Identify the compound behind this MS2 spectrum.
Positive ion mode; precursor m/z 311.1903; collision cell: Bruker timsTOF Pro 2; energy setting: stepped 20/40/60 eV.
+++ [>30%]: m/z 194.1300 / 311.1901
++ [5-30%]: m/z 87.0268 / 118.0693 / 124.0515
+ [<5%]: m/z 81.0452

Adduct [M+H]+ -> M = 311.1903 - 1.0073 = 310.1830 Da
formula_candidates=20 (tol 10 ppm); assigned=C15H26N4OS; error=+0.9 ppm; rdbe=5
Explained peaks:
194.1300 C10H16N3O+, loss of C5H11NS
124.0515 C5H6N3O+, loss of C10H21NS
118.0693 C5H12NS+, loss of C10H15N3O
87.0268 C4H7S+, loss of C11H20N4O
Spectrum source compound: C1(N(C)C(=O)Nc2cnn(CCC(C)C)c2C)CCSC1, C15H26N4OS.
Caveat: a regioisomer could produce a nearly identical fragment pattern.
